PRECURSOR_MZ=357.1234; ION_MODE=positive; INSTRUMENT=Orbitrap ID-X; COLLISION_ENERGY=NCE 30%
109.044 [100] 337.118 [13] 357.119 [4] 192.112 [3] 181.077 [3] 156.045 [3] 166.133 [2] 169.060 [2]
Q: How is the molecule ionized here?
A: [M+H]+
Q: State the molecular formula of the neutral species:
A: C19H17FN2O4
Q: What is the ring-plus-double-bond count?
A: 12
Q: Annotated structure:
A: Cn1cc(OCc2ccc(F)cc2)c(=O)cc1C(=O)NCc1ccco1
